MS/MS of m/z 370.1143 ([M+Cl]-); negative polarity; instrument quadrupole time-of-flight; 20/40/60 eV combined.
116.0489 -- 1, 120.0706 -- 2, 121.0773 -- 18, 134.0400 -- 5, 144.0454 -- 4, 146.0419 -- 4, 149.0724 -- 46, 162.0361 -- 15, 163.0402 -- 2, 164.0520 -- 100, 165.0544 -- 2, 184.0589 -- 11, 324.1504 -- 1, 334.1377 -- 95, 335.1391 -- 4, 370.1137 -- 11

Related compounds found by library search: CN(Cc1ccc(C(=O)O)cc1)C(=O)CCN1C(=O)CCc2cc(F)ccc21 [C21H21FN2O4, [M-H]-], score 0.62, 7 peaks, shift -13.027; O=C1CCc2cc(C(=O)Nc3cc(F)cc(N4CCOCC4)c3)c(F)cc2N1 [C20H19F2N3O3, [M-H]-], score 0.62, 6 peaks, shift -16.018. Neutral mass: 335.1445. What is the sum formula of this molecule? C17H19F2N3O2. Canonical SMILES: Cc1c[nH]c(C2(NC(=O)CCc3cccc(F)c3F)CCOC2)n1.
